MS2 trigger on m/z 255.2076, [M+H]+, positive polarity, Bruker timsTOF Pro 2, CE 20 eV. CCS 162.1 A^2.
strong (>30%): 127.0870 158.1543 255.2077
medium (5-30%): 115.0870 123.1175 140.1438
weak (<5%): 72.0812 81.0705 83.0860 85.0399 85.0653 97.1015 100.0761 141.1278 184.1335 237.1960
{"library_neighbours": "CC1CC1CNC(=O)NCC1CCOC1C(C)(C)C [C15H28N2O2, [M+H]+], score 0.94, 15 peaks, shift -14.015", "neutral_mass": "254.1994", "formula": "C14H26N2O2", "smiles": "CC(C)(C)C1OCCC1CNC(=O)NCC1CC1", "name": "1-{[(2S,3R)-2-tert-butyloxolan-3-yl]methyl}-3-(cyclopropylmethyl)urea"}
